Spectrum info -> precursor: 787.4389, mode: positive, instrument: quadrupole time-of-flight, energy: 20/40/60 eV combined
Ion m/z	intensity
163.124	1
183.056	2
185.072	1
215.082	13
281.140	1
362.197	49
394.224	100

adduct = [2M+H]+
neutral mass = 393.2165
formula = C22H27N5O2
fragments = 394.224 C22H28N5O2+, 362.197 C21H24N5O+, 215.082 C12H11N2O2+
groups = amide, methoxy, benzene ring, piperidine, imidazole, pyrazole
smiles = COCc1c(C(=O)N2CCC(Cc3nccn3C)CC2)cnn1-c1ccccc1
name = 1-[5-(methoxymethyl)-1-phenyl-1H-pyrazole-4-carbonyl]-4-[(1-methyl-1H-imidazol-2-yl)methyl]piperidine
